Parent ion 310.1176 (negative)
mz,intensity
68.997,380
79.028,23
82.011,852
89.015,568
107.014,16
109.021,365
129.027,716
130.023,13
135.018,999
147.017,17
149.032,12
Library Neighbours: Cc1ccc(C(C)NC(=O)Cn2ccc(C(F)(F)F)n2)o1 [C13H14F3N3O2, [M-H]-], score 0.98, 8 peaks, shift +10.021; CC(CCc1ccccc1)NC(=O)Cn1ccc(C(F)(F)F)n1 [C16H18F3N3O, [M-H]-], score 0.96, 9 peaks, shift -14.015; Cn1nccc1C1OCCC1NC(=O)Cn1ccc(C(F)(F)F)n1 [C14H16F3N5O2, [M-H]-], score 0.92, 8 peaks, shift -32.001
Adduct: [M-H]-
Neutral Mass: 311.1245
Formula: C15H16F3N3O
Fragments: 135.018 C4H2F3N2-; 129.027 C5H3F2N2-; 109.021 C5H2FN2-; 68.997 CF3-
Rdbe: 8
Smiles: CC(CNC(=O)Cn1ccc(C(F)(F)F)n1)c1ccccc1
Instrument: Bruker timsTOF Pro 2
Collision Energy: 60 eV
Ccs: 173.3
